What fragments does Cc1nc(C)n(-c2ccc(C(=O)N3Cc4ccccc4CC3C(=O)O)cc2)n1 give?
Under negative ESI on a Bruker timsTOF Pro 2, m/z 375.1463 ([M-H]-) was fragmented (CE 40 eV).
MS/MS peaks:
high (above 30% of base peak): 172.0886 [C10H10N3-]. mid (5-30%): 158.0618 [C10H8NO-],96.0568 [C4H6N3-],130.0666 [C9H8N-],329.1414 [C20H17N4O-],327.1254 [C20H15N4O-],313.1455 [C20H17N4-],331.1568 [C20H19N4O-]. low (below 5%): 286.1353,311.1305 [C20H15N4-],200.0822 [C11H10N3O-],156.0455 [C10H6NO-].
